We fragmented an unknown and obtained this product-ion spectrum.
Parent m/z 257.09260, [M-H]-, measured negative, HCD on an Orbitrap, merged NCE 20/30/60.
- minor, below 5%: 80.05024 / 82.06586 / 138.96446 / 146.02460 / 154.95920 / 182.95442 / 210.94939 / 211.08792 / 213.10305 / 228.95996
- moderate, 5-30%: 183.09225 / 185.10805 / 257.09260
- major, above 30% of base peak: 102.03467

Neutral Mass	258.1004
Precursor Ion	C14H13N2O3-
Fragments	185.10805 C12H13N2-, 183.09225 C12H11N2-, 102.03467 C7H4N-
Formula	C14H14N2O3
Rdbe	9
Groups	carboxylic acid; amide; nitrile; benzene ring; piperidine
Smiles	N#Cc1ccc(C(=O)N2CCCCC2C(=O)O)cc1
